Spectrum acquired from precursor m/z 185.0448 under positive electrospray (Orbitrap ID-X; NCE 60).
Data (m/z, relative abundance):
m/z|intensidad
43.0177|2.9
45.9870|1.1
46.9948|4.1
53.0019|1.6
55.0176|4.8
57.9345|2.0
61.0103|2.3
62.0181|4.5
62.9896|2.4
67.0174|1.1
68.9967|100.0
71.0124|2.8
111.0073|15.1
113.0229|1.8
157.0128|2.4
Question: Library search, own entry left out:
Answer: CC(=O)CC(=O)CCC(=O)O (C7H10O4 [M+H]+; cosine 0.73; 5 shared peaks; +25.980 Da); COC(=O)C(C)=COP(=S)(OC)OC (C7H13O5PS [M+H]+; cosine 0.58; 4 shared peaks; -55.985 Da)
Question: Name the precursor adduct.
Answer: [M+H]+
Question: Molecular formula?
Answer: C8H8O5
Question: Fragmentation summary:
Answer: 111.0073 C5H3O3+
Question: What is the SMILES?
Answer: CCOc1cc(C(=O)O)oc(=O)c1
